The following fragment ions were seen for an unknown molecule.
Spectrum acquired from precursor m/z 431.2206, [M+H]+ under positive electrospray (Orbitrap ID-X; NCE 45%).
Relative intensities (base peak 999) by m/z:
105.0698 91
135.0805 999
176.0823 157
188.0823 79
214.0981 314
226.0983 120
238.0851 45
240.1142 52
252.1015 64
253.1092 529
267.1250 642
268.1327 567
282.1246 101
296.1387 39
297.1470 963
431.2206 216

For [M+H]+ the neutral molecule weighs 431.2206 - 1.0073 = 430.2133.
Accurate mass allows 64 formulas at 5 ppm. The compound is C24H26N6O2 (+3.7 ppm, 15 rings plus double bonds).
Fragment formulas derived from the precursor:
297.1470 C15H17N6O+, loss of C9H10O
226.0983 C13H12N3O+, loss of C11H15N3O
176.0823 C9H10N3O+, loss of C15H17N3O
135.0805 C9H11O+, loss of C15H16N6O
105.0698 C8H9+, loss of C16H18N6O2
Bond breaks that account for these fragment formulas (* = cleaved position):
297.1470 *Nc1nnc(-c2ccc(-n3cnc(C)c3)c(OC)n2)cc1C
135.0805 *C(C)c1ccc(OC)cc1
105.0698 *c1ccc(C(*)C)cc1
The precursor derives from A beta 42-IN-2 (C24H26N6O2), SMILES COc1ccc(C(C)Nc2nnc(-c3ccc(-n4cnc(C)c4)c(OC)n3)cc2C)cc1.
